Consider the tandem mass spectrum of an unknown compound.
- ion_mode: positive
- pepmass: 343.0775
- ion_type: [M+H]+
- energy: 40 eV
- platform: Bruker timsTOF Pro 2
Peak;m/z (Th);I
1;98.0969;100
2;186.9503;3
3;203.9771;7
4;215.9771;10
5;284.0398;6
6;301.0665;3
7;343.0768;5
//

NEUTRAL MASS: 342.0691
PRECURSOR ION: C13H20BrN4O2+
FRAGMENTS: 284.0398 C11H15BrN3O+, 215.9771 C6H7BrN3O+, 203.9771 C5H7BrN3O+, 186.9503 C5H4BrN2O+, 98.0969 C6H12N+
FORMULA: C13H19BrN4O2
RDBE: 6
GROUPS: amide; methoxy; aniline nitrogen; piperidine; pyrimidine; aryl bromide
SMILES: COc1nc(NCC2CCN(C(C)=O)CC2)ncc1Br
